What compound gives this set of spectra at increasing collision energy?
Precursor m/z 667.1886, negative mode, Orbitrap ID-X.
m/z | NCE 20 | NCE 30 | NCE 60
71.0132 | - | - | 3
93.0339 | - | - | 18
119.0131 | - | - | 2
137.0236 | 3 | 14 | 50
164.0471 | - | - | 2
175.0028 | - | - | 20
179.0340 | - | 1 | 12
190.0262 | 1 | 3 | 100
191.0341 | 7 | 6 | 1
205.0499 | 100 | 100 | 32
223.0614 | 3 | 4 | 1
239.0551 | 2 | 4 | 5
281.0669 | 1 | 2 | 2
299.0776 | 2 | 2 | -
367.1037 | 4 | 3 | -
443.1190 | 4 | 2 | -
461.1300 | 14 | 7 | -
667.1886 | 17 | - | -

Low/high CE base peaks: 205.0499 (C11H9O4-) / 190.0262 (C10H6O4-).
Adduct	[M-H]-
Fragments	461.1300 C19H25O13-; 205.0499 C11H9O4-; 190.0262 C10H6O4-; 179.0340 C9H7O4-; 137.0236 C7H5O3-; 93.0339 C6H5O-
Formula	C30H36O17
Smiles	COc1cc(C=CC(=O)OC2C(O)C(CO)OC2(CO)OC2OC(COC(=O)c3ccc(O)cc3)C(O)C(O)C2O)cc(OC)c1O
Name	Tenuifoliside B
